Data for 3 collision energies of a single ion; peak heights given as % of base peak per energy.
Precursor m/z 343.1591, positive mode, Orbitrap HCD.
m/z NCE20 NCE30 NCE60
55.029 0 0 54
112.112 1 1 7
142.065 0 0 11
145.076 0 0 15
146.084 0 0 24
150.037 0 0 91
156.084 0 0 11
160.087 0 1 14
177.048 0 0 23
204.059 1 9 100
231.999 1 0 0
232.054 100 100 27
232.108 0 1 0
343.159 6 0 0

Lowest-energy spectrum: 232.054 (C11H10N3OS+) on top. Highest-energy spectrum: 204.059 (C10H10N3S+) on top.
adduct: [M+H]+
fragments: 232.054 C11H10N3OS+; 204.059 C10H10N3S+; 160.087 C9H10N3+; 156.084 C8H14NS+; 150.037 C8H8NS+
formula: C18H22N4OS
smiles: N1(C(=O)CSc2nncn2-c2ccc(C)cc2)CCC(C2CC2)C1
